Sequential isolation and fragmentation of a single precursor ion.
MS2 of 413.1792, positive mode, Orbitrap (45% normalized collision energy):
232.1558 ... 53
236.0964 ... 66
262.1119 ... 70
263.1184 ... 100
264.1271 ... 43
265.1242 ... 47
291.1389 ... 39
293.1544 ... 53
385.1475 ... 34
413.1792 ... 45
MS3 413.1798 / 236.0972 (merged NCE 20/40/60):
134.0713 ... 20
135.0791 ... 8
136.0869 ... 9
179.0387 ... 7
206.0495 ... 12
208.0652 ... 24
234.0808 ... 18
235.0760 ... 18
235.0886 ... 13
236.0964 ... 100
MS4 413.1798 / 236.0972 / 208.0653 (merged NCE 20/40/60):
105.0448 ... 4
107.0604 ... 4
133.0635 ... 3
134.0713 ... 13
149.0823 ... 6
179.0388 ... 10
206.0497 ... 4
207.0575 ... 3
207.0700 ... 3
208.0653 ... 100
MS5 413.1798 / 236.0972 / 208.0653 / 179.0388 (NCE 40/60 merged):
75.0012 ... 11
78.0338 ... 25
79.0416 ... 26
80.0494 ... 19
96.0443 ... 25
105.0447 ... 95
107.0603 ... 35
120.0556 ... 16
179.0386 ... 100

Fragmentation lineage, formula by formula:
C17H29N6O2S2+, minus C7H15NO2S gives C10H14N5S+, minus C2H4 gives C8H10N5S+, minus CH3N gives C7H7N4S+
ADDUCT: [M+H]+
FORMULA: C17H28N6O2S2
SMILES: CCCCS(=O)(=O)N1CCc2c(c(-c3nnc(SCC)n3CC)nn2C)C1
